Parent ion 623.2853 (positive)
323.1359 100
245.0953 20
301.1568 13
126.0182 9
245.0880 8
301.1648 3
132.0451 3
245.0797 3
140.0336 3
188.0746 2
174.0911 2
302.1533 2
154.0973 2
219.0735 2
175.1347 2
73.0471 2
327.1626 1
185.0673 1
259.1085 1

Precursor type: [2M+Na]+. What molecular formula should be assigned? C17H20N2O3. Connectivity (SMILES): COc1cc(C(=O)N2c3ccccc3C(C)(C)CC2C)on1. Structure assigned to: 1-(3-methoxy-1,2-oxazole-5-carbonyl)-2,4,4-trimethyl-1,2,3,4-tetrahydroquinoline. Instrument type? Bruker timsTOF Pro 2. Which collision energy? 60 eV. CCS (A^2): 255.6.
